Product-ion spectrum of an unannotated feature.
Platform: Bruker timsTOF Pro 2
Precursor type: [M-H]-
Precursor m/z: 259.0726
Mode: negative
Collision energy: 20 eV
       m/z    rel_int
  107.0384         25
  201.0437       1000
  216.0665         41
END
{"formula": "C13H12N2O4", "smiles": "NC(=O)COc1ccc(NC(=O)c2ccoc2)cc1"}
